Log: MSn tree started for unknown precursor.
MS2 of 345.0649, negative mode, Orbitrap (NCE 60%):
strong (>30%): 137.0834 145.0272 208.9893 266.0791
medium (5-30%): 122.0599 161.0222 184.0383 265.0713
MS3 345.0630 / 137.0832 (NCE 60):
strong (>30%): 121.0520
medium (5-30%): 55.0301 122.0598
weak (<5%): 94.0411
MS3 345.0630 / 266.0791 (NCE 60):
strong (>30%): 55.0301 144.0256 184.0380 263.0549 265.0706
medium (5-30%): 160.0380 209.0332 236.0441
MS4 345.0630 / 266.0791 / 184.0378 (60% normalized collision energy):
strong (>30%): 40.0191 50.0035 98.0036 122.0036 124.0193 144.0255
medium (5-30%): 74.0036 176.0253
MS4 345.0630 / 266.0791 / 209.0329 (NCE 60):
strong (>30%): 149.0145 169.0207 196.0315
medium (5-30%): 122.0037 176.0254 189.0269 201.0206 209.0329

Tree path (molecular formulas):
C13H12F3N4O2S-, minus C7H3F3O2S gives C6H9N4-
Adduct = [M-H]-
Formula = C13H13F3N4O2S
Smiles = CN(C)c1ncc(NS(=O)(=O)c2cccc(C(F)(F)F)c2)cn1
